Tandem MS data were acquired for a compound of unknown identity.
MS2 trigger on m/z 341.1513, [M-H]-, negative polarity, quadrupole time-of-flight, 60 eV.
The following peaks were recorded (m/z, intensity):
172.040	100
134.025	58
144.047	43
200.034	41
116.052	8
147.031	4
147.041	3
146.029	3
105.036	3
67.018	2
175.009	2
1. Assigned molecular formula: C19H22N2O4
2. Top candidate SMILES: o1cccc1C(=O)Nc1cccc(OCC(=O)N2CCCCCC2)c1
